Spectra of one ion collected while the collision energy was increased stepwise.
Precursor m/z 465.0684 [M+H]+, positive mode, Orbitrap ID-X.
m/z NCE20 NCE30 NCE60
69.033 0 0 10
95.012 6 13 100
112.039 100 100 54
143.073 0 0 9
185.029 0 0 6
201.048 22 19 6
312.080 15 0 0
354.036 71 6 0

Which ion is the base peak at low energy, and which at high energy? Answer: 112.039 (C5H6NO2+) and 95.012 (C5H3O2+), respectively.
{"fragments": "354.036 C17H12N3O2S2+, 312.080 C16H14N3O2S+, 112.039 C5H6NO2+, 95.012 C5H3O2+", "formula": "C22H16N4O4S2", "smiles": "O=C(NC(=S)Nc1cccc2c(NC(=S)NC(=O)c3ccco3)cccc12)c1ccco1"}
